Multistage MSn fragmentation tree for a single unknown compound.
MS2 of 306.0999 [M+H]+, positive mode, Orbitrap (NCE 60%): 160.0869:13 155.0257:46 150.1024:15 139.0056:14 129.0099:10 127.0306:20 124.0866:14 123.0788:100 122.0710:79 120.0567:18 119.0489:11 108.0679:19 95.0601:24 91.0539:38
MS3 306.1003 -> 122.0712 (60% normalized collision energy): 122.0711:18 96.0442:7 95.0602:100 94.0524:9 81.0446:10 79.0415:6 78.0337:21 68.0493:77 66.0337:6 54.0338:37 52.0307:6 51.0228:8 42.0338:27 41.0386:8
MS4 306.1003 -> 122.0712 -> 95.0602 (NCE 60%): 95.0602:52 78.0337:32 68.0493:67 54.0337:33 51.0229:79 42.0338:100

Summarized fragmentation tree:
C15H17ClN3O2+ -(C9H9ClO2)-> C6H8N3+ -(CHN)-> C5H7N2+
{"formula": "C15H16ClN3O2", "smiles": "Cc1cc(CNC(=O)C(C)Oc2cccc(Cl)c2)ncn1", "name": "2-(3-chlorophenoxy)-N-[(6-methylpyrimidin-4-yl)methyl]propanamide"}
